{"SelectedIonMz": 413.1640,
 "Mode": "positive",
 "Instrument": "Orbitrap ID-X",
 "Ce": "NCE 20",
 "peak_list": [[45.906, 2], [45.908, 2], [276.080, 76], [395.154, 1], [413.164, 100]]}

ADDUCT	[M+H]+
NEUTRAL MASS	412.1569
FORMULA	C21H24N4O3S
SMILES	CCOc1ccc(NC(=O)CSc2nnc(Cc3ccc(OC)cc3)n2C)cc1
